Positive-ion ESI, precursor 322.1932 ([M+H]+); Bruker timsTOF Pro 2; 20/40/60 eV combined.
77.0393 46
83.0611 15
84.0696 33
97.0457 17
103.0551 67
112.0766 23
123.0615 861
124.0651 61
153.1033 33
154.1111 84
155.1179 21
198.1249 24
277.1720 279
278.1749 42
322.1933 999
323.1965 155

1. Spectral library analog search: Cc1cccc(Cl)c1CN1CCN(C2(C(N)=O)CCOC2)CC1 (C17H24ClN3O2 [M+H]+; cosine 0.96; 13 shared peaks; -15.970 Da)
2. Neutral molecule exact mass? 321.1853
3. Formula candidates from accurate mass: C17H24FN3O2 (+2.1 ppm), C16H29ClFNO2 (-3.6 ppm), C10H21F2N9O (+6.9 ppm), C14H25F6N (-9.9 ppm); 17 CHNOPSFCl formulas within 10 ppm
4. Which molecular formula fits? C17H24FN3O2
5. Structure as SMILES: C1CN(C2(C(N)=O)CCOC2)CCN1Cc1ccc(F)c(C)c1
